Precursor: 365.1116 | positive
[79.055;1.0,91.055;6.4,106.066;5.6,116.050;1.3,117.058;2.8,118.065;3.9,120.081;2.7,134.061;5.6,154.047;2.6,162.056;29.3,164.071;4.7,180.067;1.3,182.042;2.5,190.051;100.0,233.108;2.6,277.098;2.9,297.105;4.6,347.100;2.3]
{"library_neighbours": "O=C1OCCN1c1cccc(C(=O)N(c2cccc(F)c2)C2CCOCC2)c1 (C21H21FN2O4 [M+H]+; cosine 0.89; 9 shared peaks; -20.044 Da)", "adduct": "[M+H]+", "candidate_formulas": "C14H27Cl2FO3S (+0.3 ppm), C18H15F3N2O3 (+2.3 ppm), C20H22ClFOS (-5.7 ppm), C9H19ClF2N6O5 (-8.3 ppm); 128 CHNOPSFCl formulas within 10 ppm", "formula": "C18H15F3N2O3", "fragments": "190.051 C10H8NO3+; 118.065 C8H8N+", "groups": "amide, carbamate, benzene ring, trifluoromethyl", "smiles": "C1CN(c2cccc(C(=O)Nc3ccccc3CC(F)(F)F)c2)C(=O)O1", "instrument": "Bruker timsTOF Pro 2", "collision_energy": "40 eV", "ccs": "179.8"}
